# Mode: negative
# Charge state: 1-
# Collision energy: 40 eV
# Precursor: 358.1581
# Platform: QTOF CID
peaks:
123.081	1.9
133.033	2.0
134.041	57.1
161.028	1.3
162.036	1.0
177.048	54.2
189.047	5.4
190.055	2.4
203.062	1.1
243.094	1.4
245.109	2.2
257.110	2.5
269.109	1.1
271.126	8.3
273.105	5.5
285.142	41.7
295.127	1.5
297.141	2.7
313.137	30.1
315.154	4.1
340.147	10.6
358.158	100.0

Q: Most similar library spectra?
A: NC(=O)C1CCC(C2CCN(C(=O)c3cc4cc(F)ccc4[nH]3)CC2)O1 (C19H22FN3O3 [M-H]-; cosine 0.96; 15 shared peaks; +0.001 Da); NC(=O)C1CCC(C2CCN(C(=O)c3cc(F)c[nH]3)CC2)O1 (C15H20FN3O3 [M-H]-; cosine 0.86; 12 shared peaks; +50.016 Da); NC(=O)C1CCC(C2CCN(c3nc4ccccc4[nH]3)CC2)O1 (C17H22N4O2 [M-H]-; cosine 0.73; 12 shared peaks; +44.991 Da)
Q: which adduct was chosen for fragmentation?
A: [M-H]-
Q: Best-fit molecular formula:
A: C19H22FN3O3
Q: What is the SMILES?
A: NC(=O)C1CCC(C2CCN(C(=O)c3cc4c(F)cccc4[nH]3)CC2)O1
